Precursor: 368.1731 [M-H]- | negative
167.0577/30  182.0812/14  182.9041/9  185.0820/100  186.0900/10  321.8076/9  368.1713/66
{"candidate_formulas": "C11H25ClFN9O2 (0.0 ppm), C19H23N5O3 (+0.8 ppm), C16H32FNO3S2 (-1.1 ppm), C13H24N9O2P (+3.6 ppm), C18H27NO7 (+4.4 ppm); 26 CHNOPSFCl formulas within 5 ppm", "formula": "C19H23N5O3", "class": "Organoheterocyclic compounds > Diazanaphthalenes > Benzodiazines", "name": "trimetrexate", "smiles": "COc1cc(NCc2ccc3nc(N)nc(N)c3c2C)cc(OC)c1OC", "instrument": "Orbitrap ID-X", "collision_energy": "NCE 20%"}
